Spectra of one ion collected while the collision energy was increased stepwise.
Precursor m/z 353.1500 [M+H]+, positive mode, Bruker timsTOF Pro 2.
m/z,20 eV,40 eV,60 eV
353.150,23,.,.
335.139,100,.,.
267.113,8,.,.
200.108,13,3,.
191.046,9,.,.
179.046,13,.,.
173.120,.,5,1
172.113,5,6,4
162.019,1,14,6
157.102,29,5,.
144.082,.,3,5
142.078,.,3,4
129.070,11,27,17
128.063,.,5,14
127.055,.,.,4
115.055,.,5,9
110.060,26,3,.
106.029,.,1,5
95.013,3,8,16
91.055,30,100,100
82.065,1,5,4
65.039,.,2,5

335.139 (C20H19N2O3+) is most intense at low collision energy but is overtaken by 91.055 (C7H7+) at high collision energy.
{"fragments": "335.139 C20H19N2O3+; 200.108 C13H14NO+; 179.046 C8H7N2O3+; 162.019 C8H4NO3+; 157.102 C12H13+; 129.070 C10H9+; 128.063 C10H8+; 110.060 C6H8NO+", "formula": "C20H20N2O4", "smiles": "O=C(c1cc(-c2ccco2)on1)N1CCCC(CO)(c2ccccc2)C1"}
